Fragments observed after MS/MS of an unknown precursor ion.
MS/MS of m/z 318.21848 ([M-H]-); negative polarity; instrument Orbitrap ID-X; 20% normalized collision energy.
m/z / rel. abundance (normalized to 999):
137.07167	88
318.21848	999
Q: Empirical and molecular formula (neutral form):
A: C18H29N3O2
Q: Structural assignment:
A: CCCCNC(=O)CC1CCN(C(=O)c2[nH]c(C)cc2C)CC1
